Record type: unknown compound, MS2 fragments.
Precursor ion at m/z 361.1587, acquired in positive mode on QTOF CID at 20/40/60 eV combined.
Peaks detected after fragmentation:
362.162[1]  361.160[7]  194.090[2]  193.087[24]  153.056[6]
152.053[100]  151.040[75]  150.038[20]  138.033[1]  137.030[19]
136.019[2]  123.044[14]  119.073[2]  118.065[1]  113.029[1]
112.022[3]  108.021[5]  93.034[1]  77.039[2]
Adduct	[M+H]+
Formula	C19H24N2O3S
Name	N-[cyclopropyl(4-methyl-1,3-thiazol-2-yl)methyl]-3-methoxy-4-(propan-2-yloxy)benzamide
Smiles	COc1cc(C(=O)NC(c2nc(C)cs2)C2CC2)ccc1OC(C)C
